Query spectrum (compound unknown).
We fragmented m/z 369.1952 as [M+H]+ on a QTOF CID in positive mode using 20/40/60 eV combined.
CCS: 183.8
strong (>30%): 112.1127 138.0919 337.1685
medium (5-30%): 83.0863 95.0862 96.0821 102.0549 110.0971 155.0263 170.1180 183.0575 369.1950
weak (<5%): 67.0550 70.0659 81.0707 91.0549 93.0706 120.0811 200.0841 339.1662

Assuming [M+H]+, subtracting the adduct gives 369.1952 - 1.0073 = 368.1879 Da for the neutral.
Elemental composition C19H29ClN2O3 (+3.4 ppm, RDBE 6), picked from 55 formulas within 10 ppm.
Breaking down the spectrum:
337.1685 C18H26ClN2O2+, loss of methanol (CH4O)
155.0263 C8H8ClO+, loss of C11H22N2O2
138.0919 C8H12NO+, loss of C11H18ClNO2
112.1127 C7H14N+, loss of C12H16ClNO3
110.0971 C7H12N+, loss of C12H18ClNO3
96.0821 C6H10N+, loss of C13H20ClNO3
95.0862 C7H11+, loss of C12H19ClN2O3
Here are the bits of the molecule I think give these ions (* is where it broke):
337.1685 *C1(C)CCCN(C(=O)NCCc2cc(Cl)ccc2OCC)CC1
155.0263 *c1cc(Cl)ccc1OCC
138.0919 *C(=O)N1CCCC(*)(C)CC1
112.1127 *N1CCCC(*)(C)CC1
Solution: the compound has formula C19H29ClN2O3 and SMILES CCOc1ccc(Cl)cc1CCNC(=O)N1CCCC(C)(OC)CC1.
